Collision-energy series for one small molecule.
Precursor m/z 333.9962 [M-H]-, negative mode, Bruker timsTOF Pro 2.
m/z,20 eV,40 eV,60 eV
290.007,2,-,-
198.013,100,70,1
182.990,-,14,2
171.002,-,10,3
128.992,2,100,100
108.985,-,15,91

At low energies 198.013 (C9H6ClFNO-) dominates the spectrum; 128.992 (C6H3ClF-) does so at high energies.
- What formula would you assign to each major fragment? 198.013 C9H6ClFNO-, 171.002 C8H5ClFO-, 128.992 C6H3ClF-, 108.985 C6H2Cl-
- Write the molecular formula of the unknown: C12H11ClFNO5S
- Report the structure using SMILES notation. O=C(O)C1CS(=O)(=O)CCN1C(=O)c1ccc(Cl)c(F)c1
- Name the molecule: 4-(4-chloro-3-fluorobenzoyl)-1,1-dioxo-1lambda6-thiomorpholine-3-carboxylic acid
